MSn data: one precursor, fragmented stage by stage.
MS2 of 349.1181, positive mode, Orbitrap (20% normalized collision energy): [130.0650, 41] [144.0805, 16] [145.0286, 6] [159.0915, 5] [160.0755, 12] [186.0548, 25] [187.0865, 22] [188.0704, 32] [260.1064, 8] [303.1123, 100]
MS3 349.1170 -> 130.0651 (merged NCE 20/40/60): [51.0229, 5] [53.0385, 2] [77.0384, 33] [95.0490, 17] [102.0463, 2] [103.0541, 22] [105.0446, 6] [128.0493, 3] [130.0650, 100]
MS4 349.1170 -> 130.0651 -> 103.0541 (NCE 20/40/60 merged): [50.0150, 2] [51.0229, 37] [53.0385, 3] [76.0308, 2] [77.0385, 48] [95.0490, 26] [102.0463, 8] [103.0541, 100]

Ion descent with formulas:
C20H17N2O4+ -(C11H9NO4)-> C9H8N+ -(CHN)-> C8H7+
Ionization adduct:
[M+H]+
What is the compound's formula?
C20H16N2O4
So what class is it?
Amino acids, peptides, and analogues
Tentative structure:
O=C(NC(Cc1c[nH]c2ccccc12)C(=O)O)c1cc2ccccc2o1
